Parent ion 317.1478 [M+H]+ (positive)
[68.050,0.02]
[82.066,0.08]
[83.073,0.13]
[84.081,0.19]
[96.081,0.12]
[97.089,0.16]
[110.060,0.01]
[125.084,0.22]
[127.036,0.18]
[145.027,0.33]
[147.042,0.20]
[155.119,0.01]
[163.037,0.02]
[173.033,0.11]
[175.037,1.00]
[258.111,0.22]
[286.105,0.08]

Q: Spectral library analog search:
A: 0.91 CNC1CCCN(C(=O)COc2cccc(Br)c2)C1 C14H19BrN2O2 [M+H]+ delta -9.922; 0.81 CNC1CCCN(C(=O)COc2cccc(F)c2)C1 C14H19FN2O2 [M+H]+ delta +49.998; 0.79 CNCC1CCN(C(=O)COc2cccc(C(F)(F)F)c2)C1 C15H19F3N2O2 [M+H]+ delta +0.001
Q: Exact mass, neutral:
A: 316.1399
Q: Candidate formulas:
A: C15H19F3N2O2 (+2.1 ppm), C13H16N8O2 (+2.9 ppm), C9H21FN4O7 (+3.5 ppm), C12H23F3N2O2S (-8.6 ppm); 43 CHNOPSFCl formulas within 10 ppm
Q: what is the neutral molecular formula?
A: C15H19F3N2O2
Q: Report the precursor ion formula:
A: C15H20F3N2O2+
Q: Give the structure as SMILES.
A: CNC1CCCN(C(=O)COc2ccc(C(F)(F)F)cc2)C1
Q: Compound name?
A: 1-[3-(methylamino)piperidin-1-yl]-2-[4-(trifluoromethyl)phenoxy]ethan-1-one
Q: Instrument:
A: Bruker timsTOF Pro 2
Q: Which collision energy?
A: 40 eV
Q: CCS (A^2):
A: 165.1
